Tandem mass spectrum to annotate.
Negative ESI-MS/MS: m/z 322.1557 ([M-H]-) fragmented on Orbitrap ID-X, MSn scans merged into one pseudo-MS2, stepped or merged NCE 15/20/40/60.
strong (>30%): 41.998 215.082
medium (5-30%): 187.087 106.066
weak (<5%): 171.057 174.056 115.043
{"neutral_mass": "323.1634", "fragments": "215.082 C12H11N2O2-; 187.087 C11H11N2O-; 41.998 CNO-", "formula": "C19H21N3O2", "smiles": "Cc1ccccc1NC(=O)NCC(O)c1ccc2c(ccn2C)c1"}
